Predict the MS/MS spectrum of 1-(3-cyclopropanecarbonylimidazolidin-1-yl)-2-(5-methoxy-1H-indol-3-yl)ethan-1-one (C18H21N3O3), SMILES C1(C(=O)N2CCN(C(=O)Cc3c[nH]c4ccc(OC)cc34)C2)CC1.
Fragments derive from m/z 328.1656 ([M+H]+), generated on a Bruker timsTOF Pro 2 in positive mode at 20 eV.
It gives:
mass = 141.102,160.078,172.073,200.072,243.113
I(rel) = 676,416,751,503,999
Collision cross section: 181.0
